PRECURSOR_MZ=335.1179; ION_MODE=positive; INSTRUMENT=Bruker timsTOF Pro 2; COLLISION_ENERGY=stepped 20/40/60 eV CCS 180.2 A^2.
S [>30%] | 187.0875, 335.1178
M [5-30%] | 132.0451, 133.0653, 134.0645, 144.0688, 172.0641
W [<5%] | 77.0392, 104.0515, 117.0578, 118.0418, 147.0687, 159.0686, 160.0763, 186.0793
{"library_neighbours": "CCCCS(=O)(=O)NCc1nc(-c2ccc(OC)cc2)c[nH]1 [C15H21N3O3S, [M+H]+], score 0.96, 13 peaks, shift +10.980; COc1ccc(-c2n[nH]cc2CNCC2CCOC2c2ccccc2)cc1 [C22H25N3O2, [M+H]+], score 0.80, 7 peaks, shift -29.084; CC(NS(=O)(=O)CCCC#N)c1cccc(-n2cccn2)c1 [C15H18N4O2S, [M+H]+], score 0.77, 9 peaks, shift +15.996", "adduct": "[M+H]+", "candidate_formulas": "C15H18N4O3S (+2.0 ppm), C11H23FO8S (+2.6 ppm), C11H22F3N2O2PS (+4.3 ppm); 77 CHNOPSFCl formulas within 10 ppm", "formula": "C15H18N4O3S", "fragments": "187.0875 C11H11N2O+, 172.0641 C10H8N2O+, 144.0688 C9H8N2+", "smiles": "c1cc(-c2c[nH]c(CNS(=O)(=O)CCCC#N)n2)ccc1OC"}
